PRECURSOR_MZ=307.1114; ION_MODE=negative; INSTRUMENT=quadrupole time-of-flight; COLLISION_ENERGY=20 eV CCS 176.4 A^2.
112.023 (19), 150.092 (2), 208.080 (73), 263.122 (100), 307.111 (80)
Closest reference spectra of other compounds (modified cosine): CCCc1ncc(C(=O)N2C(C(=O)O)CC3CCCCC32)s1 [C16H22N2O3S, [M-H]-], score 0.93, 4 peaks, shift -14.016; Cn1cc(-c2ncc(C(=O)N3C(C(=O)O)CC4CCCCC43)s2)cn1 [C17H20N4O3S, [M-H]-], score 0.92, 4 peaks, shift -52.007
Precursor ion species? [M-H]-
Elemental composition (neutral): C15H20N2O3S
Which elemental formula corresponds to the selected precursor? C15H19N2O3S-
Main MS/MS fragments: 263.122 C14H19N2OS-; 208.080 C11H14NOS-; 112.023 C5H6NS-
Losses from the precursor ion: CO2 (carbon dioxide) to 263.122
Notes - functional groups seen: carboxylic acid, amide, pyrrolidine, thiazole
Q: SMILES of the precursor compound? C(C)c1ncc(C(=O)N2C(C(=O)O)CC3CCCCC32)s1
